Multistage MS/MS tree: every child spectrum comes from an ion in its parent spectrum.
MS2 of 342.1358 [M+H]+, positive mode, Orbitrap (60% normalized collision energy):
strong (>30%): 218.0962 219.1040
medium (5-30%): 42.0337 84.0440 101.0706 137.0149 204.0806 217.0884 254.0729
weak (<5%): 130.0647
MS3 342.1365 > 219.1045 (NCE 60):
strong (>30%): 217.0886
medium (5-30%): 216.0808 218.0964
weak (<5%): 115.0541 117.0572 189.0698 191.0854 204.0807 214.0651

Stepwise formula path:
C19H21ClN3O+ -(C3H8ClN2O)-> C16H13N+
1. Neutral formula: C19H20ClN3O
2. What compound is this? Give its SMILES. NC(=O)CCNCC(c1ccccc1Cl)c1c[nH]c2ccccc12
